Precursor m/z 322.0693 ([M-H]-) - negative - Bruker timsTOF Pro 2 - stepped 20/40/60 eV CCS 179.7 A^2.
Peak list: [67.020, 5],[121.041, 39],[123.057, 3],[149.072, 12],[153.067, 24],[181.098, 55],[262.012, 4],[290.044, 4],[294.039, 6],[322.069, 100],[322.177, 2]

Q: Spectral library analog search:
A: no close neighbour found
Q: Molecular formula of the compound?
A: C14H17N3O2S2
Q: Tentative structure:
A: C1CC(CCOC)(C(=O)Nc2nc(-c3ccsc3)ns2)C1
